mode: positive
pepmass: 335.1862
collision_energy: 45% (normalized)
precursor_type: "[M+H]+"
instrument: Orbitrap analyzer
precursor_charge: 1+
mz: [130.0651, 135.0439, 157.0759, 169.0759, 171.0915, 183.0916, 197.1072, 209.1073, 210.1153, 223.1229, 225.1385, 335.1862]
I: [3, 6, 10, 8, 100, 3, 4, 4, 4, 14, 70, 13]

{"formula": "C20H22N4O", "smiles": "Cc1cnc(OCC2CCCN(c3ccnc4ccccc34)C2)nc1"}
